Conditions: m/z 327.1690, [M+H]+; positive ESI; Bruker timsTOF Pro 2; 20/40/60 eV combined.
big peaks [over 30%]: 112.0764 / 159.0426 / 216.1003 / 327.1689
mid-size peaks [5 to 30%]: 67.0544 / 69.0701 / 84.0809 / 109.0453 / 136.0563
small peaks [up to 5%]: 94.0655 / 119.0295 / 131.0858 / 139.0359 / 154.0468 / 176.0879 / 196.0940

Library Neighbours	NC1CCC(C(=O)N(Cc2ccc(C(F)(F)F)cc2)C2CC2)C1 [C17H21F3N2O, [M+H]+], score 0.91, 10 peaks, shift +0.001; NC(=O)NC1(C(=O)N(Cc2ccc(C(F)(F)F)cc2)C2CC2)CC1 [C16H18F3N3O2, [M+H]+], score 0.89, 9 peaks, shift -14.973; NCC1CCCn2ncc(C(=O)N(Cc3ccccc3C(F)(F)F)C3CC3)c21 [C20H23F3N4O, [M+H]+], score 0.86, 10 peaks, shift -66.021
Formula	C17H21F3N2O
Fragments	216.1003 C11H13F3N+, 159.0426 C8H6F3+, 112.0764 C6H10NO+, 109.0453 C7H6F+, 84.0809 C5H10N+, 69.0701 C5H9+, 67.0544 C5H7+
Groups	amide, primary amine, benzene ring, trifluoromethyl
Smiles	NC1CCC(C(=O)N(Cc2ccccc2C(F)(F)F)C2CC2)C1
